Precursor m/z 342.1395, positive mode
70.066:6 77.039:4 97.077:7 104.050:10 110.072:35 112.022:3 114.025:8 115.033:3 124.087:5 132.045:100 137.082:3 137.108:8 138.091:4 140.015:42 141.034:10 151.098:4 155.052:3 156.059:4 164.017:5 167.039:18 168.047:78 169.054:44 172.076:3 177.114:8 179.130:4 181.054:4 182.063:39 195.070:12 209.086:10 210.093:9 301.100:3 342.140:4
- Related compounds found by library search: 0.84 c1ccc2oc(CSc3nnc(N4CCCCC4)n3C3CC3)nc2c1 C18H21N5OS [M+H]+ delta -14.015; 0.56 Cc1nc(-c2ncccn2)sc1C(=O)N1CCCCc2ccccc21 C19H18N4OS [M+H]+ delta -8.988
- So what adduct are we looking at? [M+H]+
- What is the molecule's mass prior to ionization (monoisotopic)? 341.1310
- Top-ranked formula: C17H19N5OS
- What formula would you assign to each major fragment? 195.070 C8H11N4S+, 169.054 C6H9N4S+, 167.039 C6H7N4S+, 132.045 C8H6NO+, 110.072 C5H8N3+
- Any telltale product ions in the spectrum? 70.066 = pyrrolinium (proline/pyrrolidine immonium)
- Structure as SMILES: c1ccc2oc(CSc3nnc(N4CCCC4)n3C3CC3)nc2c1
- Which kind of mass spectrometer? Bruker timsTOF Pro 2
- Energy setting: 40 eV
- CCS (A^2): 181.3
